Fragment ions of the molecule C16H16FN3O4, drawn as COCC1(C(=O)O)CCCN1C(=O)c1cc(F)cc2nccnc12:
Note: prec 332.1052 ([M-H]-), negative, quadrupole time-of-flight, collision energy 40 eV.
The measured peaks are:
strong (>30%): 147.037 174.023 206.072 208.088
medium (5-30%): 181.072 200.050 228.094 254.089
